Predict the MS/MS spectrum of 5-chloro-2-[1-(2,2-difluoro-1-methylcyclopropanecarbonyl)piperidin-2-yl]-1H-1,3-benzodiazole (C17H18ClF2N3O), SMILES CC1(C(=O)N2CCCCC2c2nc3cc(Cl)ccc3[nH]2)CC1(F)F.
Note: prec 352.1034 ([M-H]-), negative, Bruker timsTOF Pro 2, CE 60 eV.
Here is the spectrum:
strong (>30%): 217.054 [C12H10ClN2-] 204.034 [C10H7ClN3-] 151.007 [C7H4ClN2-] 177.022 [C9H6ClN2-]
medium (5-30%): 190.032 165.023 84.045 [C4H6NO-] 201.023 232.067 164.013 203.036 181.076 [C12H9N2-] 215.035 302.106 [C16H17ClN3O-]
weak (<5%): 232.061 302.101 303.108 159.073
CCS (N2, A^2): 180.8
